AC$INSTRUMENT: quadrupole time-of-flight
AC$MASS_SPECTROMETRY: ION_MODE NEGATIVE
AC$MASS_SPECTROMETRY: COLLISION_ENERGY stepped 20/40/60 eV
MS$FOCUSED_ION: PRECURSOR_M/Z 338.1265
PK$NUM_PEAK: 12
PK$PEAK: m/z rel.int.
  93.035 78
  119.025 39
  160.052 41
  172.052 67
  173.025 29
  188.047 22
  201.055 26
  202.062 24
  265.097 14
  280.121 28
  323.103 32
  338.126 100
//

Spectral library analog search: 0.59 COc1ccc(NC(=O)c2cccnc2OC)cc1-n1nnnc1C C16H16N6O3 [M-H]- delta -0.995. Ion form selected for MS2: [M-H]-. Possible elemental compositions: C17H17N5O3 (+1.9 ppm), C12H18ClN9O (+4.4 ppm), C9H22ClN9OS (-5.5 ppm), C14H27ClNO4P (-8.4 ppm); 49 CHNOPSFCl formulas within 10 ppm. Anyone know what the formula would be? C17H17N5O3. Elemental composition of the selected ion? C17H16N5O3-. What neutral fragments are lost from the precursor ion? CH3 (a methyl radical) to 323.103. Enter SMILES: C(=O)(COc1ccccc1)Nc1ccc(OC)c(-n2nnnc2C)c1.
